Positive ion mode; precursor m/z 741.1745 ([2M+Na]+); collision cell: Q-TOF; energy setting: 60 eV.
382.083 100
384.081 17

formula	C19H18ClNO4
precursor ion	C38H36Cl2N2NaO8+
